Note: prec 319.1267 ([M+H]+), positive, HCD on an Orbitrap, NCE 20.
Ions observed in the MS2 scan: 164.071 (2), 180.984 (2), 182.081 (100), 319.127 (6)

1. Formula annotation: C14H17F3N2O3
2. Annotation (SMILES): CC(C)c1ccc(C(=O)N2CCOC(C(F)(F)F)C2)c(=O)[nH]1
